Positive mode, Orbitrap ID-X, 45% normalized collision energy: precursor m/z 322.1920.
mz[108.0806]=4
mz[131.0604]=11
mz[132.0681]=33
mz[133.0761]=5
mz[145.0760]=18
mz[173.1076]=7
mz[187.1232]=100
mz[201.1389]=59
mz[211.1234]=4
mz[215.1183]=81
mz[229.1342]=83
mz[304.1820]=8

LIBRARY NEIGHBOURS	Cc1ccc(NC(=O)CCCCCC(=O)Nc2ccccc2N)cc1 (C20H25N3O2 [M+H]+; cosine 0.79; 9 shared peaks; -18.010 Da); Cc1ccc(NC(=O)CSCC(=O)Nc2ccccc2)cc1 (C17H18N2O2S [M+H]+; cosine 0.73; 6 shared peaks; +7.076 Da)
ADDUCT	[M+H-H2O]+
FORMULA	C20H25N3O2
FRAGMENTS	229.1342 C14H17N2O+, 215.1183 C13H15N2O+, 201.1389 C13H17N2+, 187.1232 C12H15N2+, 173.1076 C11H13N2+, 145.0760 C9H9N2+, 132.0681 C8H8N2+, 131.0604 C8H7N2+
